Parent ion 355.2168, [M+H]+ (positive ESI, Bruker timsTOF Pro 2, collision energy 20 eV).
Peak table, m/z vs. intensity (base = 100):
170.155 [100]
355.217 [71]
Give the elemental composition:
C17H30N4O2S
Assign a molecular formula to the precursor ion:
C17H31N4O2S+
Contained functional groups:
amide; tertiary amine; morpholine
Assigned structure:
c1(C(C)(C)C)nnc(NC(=O)C(C(C)C)N2CC(C)OC(C)C2)s1
